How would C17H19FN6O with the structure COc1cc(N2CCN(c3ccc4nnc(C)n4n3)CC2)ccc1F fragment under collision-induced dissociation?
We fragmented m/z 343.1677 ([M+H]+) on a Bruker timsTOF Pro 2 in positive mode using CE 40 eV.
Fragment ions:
107.060 50
125.040 44 C7H6FO+
135.067 999 C6H7N4+
137.064 103 C8H8FN+
138.035 81 C7H5FNO+
152.051 192 C8H7FNO+
154.066 195 C8H9FNO+
162.078 166 C7H8N5+
166.066 477 C9H9FNO+
168.082 143 C9H11FNO+
176.093 212 C8H10N5+
180.082 222 C10H11FNO+
181.079 101 C9H10FN2O+
182.098 48 C10H13FNO+
207.094 50 C11H12FN2O+
208.100 100
209.109 203 C11H14FN2O+
245.096 94
260.121 209
343.169 330 C17H20FN6O+
CCS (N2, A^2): 187.3
